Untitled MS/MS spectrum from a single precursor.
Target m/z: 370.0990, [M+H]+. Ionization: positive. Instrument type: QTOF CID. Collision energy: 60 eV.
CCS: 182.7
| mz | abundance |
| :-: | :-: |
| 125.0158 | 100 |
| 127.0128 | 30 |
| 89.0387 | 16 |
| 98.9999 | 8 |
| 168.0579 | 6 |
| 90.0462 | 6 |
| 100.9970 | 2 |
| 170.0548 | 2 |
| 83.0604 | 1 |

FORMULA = C16H20ClN3O3S
SMILES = S(=O)(=O)(c1c(C)noc1C)N1CCN(Cc2cccc(Cl)c2)CC1
